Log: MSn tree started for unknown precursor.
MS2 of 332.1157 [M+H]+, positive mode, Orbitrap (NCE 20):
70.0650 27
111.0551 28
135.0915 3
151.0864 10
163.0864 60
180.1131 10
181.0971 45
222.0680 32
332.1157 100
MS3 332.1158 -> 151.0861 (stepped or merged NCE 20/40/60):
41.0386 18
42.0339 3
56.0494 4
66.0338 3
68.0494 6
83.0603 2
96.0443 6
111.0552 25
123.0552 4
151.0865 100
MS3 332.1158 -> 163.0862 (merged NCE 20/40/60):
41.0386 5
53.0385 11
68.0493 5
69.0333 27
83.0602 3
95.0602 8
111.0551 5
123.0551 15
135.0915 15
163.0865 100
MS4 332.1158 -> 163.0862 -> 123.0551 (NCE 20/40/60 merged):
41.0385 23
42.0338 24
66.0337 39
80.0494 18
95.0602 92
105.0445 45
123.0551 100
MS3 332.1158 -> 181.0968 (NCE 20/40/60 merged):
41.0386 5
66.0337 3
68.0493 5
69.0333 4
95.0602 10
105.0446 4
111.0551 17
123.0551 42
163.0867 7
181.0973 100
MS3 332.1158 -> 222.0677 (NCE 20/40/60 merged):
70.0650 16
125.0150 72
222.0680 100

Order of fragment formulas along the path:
C17H19ClN3O2+ -(C9H8ClNO)-> C8H11N2O+
C17H19ClN3O2+ -(C8H8ClNO)-> C9H11N2O+ -(C3H4)-> C6H7N2O+
C17H19ClN3O2+ -(C5H6N2O)-> C12H13ClNO+
formula	C17H18ClN3O2
smiles	c1cc(Cl)ccc1CC(=O)N1CC(Cn2nc(C)ccc2=O)C1
